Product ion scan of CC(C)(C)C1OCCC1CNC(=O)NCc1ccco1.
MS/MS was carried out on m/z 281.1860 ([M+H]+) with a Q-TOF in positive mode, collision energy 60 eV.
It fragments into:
77.0380:4 79.0542:12[C6H7+] 81.0335:100[C5H5O+] 81.0695:10[C6H9+]
CCS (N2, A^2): 165.1
